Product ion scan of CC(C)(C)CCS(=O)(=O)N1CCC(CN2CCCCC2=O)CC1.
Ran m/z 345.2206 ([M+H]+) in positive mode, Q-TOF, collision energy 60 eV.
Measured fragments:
INTENSE [over 30%] | 84.081 [C5H10N+], 98.097 [C6H12N+]
MODERATE [5 to 30%] | 82.065 [C5H8N+], 96.081 [C6H10N+], 100.076 [C5H10NO+], 111.000, 112.076 [C6H10NO+], 114.091 [C6H12NO+], 124.076 [C7H10NO+], 138.995
FAINT [up to 5%] | 70.065 [C4H8N+], 79.054 [C6H7+], 93.057 [C6H7N+], 97.088 [C6H11N+], 112.997, 138.091 [C8H12NO+], 140.991, 180.139 [C11H18NO+]
Collision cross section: 184.7
